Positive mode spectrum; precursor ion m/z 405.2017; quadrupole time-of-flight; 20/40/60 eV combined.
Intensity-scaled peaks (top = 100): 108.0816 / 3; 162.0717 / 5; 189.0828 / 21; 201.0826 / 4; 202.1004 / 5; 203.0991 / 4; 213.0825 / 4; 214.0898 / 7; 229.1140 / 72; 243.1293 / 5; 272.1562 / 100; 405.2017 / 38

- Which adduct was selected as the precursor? [M+H]+
- Best-matching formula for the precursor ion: C20H24F3N6+
- Which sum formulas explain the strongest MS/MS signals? 272.1562 C16H19FN3+, 243.1293 C15H16FN2+, 229.1140 C14H14FN2+, 201.0826 C12H10FN2+, 189.0828 C11H10FN2+
- Formula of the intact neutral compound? C20H23F3N6
- In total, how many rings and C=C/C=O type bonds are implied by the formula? 11
- What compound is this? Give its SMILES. N1(Cc2ncnn2CC(F)F)Cc2cnn(-c3ccccc3F)c2CC(C)(C)C1
